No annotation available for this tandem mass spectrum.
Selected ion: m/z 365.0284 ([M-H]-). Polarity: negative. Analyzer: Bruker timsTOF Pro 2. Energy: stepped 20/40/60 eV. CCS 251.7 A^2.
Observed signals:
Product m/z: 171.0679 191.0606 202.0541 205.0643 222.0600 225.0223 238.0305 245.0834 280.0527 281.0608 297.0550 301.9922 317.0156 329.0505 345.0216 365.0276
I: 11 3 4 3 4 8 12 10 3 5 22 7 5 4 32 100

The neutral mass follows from [M-H]- as 365.0284 + 1.0073 = 366.0357 Da.
formula_candidates=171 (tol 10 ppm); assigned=C15H12ClFN4O2S; error=+0.9 ppm; rdbe=11
The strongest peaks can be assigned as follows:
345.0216 C15H10ClN4O2S-, loss of hydrogen fluoride (FH)
329.0505 C15H10FN4O2S-, loss of hydrogen chloride (ClH)
171.0679 C9H7N4-, loss of C6H4ClFO2S
Portions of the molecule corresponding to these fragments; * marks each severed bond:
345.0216 *c1cccc(Cl)c1S(=O)(=O)Nc1cccc(-c2n[nH]c(C)n2)c1
329.0505 *c1cccc(F)c1S(=O)(=O)Nc1cccc(-c2n[nH]c(C)n2)c1
171.0679 *Nc1cccc(-c2n[nH]c(C)n2)c1
Note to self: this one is Cc1nc(-c2cccc(NS(=O)(=O)c3c(F)cccc3Cl)c2)n[nH]1, C15H12ClFN4O2S.
